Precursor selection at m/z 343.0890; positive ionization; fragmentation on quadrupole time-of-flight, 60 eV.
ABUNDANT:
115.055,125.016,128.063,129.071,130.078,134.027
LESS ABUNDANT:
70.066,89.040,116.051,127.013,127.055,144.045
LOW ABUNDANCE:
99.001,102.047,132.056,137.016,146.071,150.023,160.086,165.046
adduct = [M+H]+
formula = C15H19ClN2O3S
smiles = O=C(CN1CCCS1(=O)=O)N1CCCC1c1ccc(Cl)cc1
